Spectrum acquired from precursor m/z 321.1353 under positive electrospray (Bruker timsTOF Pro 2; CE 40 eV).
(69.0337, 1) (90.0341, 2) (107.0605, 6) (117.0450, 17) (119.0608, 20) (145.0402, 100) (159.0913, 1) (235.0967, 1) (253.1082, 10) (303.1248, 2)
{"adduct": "[M+H]+", "candidate_formulas": "C9H18FN8O2P (+1.8 ppm), C18H16N4O2 (+2.2 ppm), C14H21FO7 (+2.8 ppm), C16H21N2O3P (-3.0 ppm), C10H23ClF2N4OS (+9.7 ppm); 51 CHNOPSFCl formulas within 10 ppm", "formula": "C18H16N4O2", "fragments": "145.0402 C8H5N2O+; 119.0608 C7H7N2+; 117.0450 C7H5N2+", "smiles": "O=C(Nc1ccc(NC(=O)C2CC2)cc1)c1ccc2[nH]cnc2c1", "name": "N-(4-cyclopropaneamidophenyl)-1H-1,3-benzodiazole-5-carboxamide"}
